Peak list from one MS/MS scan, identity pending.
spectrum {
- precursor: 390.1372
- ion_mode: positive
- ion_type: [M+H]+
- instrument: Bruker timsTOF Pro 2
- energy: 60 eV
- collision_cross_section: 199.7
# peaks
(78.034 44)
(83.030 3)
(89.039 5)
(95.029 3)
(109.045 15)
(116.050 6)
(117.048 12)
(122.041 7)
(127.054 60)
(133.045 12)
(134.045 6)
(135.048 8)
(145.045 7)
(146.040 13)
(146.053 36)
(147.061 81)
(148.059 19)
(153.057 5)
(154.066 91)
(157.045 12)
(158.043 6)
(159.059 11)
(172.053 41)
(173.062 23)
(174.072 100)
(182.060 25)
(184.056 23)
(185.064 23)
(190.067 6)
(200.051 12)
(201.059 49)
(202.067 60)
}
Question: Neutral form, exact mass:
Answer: 389.1288
Question: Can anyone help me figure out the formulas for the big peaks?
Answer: 202.067 C12H9FNO+; 174.072 C11H9FN+; 154.066 C11H8N+
Question: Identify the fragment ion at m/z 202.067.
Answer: C12H9FNO+
Question: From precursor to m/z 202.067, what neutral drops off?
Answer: C9H8N4O
Question: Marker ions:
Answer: 109.045 = fluorobenzyl
Question: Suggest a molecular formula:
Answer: C21H16FN5O2
Question: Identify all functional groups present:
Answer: amide, benzene ring, pyridine, aryl fluoride
Question: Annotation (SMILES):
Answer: c1cccc(-n2ncc(C(=O)NCc3cccnc3Oc3cccc(F)c3)n2)c1
Question: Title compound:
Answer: N-{[2-(3-fluorophenoxy)pyridin-3-yl]methyl}-2-phenyl-2H-1,2,3-triazole-4-carboxamide
